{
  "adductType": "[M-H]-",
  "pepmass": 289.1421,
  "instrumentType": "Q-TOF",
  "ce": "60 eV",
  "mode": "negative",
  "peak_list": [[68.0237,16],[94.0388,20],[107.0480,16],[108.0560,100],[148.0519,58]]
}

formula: C13H18N6O2
smiles: COc1nc(C)cc(NCC2CCC(c3ncn[nH]3)O2)n1
